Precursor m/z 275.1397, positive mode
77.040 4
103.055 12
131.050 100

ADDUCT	[M+H]+
FORMULA	C15H18N2O3
SMILES	CC1OCCN(Cc2coc3ccccc23)C1C(N)=O
INSTRUMENT	Bruker timsTOF Pro 2
COLLISION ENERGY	40 eV
CCS	160.8
